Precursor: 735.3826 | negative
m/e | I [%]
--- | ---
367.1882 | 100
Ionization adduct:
[2M-H]-
Molecular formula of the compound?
C19H24N6O2
Instrument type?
Bruker timsTOF Pro 2
Energy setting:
40 eV
CCS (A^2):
266.2
